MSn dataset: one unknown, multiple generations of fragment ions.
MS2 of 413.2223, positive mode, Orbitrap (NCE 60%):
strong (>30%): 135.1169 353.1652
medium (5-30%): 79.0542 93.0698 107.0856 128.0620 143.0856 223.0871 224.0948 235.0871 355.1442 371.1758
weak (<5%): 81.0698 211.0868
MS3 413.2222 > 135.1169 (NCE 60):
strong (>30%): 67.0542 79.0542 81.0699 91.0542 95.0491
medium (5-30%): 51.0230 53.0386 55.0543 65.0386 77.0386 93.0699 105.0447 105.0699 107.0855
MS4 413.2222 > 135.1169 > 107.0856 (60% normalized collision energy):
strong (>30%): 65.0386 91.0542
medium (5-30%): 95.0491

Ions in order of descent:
C27H29N2O2+ -(C17H14N2O2)-> C10H15+ -(C2H4)-> C8H11+
1. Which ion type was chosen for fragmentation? [M+H]+
2. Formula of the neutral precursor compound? C27H28N2O2
3. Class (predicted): Phenylbenzimidazoles
4. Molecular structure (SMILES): CC(C)Oc1ccc(-n2cnc3cc(C=Cc4ccc(C(C)(C)O)cc4)ccc32)cc1
5. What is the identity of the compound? (E)-LHF-535
